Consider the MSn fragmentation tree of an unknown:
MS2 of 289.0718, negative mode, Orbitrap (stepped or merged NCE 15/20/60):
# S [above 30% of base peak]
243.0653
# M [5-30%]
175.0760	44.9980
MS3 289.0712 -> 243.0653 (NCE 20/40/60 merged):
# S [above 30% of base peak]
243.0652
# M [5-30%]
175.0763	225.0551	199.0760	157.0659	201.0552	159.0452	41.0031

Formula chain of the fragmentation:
C15H13O6- -(CH2O2)-> C14H11O4-
Which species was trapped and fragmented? [M+HCOO]-. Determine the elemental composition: C14H12O4. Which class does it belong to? Phenylpropanoids and polyketides > Stilbenes. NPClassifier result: Shikimates and Phenylpropanoids > Stilbenoids > Monomeric stilbenes. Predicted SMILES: Oc1cc(O)cc(C=Cc2ccc(O)cc2O)c1. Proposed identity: Oxyresveratrol. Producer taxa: Veratrum grandiflorum, Morus alba, Milicia excelsa, Maclura pomifera, among others.
